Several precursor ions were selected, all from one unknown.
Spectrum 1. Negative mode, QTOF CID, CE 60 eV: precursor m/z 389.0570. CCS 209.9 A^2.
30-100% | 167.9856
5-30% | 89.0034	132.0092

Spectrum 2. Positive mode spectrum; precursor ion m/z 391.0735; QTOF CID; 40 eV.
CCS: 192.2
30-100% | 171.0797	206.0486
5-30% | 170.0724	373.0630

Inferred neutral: 390.0643 from 389.0570 as [M-H]-, 390.0662 from 391.0735 as [M+H]+
- Provide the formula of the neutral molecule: C18H16Cl2N4O2
- MS2 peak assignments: from the [M+H]+ precursor, 373.0630 C18H15Cl2N4O+; 206.0486 C10H9ClN3+
- Connectivity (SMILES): COc1ccc(NC(=O)c2nc(-n3nc(C)cc3C)ccc2Cl)cc1Cl
